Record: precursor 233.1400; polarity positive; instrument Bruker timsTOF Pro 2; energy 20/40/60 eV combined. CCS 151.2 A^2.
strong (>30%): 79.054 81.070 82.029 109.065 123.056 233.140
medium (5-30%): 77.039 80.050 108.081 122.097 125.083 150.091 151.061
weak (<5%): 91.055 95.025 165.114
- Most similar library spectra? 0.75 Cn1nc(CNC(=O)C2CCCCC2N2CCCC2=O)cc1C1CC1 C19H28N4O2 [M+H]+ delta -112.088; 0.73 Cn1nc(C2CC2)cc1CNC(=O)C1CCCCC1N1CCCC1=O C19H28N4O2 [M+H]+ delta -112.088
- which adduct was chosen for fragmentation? [M+H-H2O]+
- Empirical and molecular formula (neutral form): C12H18N4O2
- Calculated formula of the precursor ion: C12H17N4O+
- Annotated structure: CC(O)(CC(=O)N1CC(n2ccnn2)C1)C1CC1
- Compound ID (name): 3-cyclopropyl-3-hydroxy-1-[3-(1H-1,2,3-triazol-1-yl)azetidin-1-yl]butan-1-one
